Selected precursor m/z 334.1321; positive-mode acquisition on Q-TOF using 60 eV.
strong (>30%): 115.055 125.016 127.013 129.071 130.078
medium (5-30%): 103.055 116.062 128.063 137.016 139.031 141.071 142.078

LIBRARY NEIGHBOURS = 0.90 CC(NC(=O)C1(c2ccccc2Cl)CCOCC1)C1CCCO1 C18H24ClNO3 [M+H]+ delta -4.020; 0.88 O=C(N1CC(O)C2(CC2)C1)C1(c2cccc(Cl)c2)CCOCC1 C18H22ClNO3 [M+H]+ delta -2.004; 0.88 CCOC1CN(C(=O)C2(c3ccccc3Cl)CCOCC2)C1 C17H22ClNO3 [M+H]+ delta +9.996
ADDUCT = [M+H]+
NEUTRAL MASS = 333.1244
CANDIDATE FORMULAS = C17H20ClN3O2 (+1.3 ppm), C15H19N5O2S (-3.4 ppm), C11H20F4N3O2P (+5.7 ppm), C12H20FN5O3S (-6.8 ppm); 58 CHNOPSFCl formulas within 10 ppm
FORMULA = C17H20ClN3O2
FRAGMENTS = 130.078 C10H10+; 129.071 C10H9+; 128.063 C10H8+; 125.016 C7H6Cl+; 115.055 C9H7+
DIAGNOSTIC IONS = 125.016 = chlorobenzyl
RDBE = 9
SMILES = c1(NC(=O)C2(c3ccccc3Cl)CCOCC2)cnn(CC)c1
